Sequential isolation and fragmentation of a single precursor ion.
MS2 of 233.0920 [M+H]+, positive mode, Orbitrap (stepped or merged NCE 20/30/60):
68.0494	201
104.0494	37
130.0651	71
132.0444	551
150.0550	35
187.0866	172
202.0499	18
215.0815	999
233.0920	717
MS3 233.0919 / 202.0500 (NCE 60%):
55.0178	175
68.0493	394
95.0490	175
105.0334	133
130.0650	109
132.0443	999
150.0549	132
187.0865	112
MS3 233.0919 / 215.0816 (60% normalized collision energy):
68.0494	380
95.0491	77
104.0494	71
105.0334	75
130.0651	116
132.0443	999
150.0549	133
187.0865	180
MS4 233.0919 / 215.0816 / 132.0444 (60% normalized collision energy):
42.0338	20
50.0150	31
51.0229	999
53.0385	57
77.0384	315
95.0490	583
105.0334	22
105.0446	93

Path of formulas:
C12H13N2O3+, minus CH5N gives C11H8NO3+
C12H13N2O3+, minus H2O gives C12H11N2O2+
{"formula": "C12H12N2O3", "smiles": "Cn1c(CCC(=O)O)nc2ccccc2c1=O"}
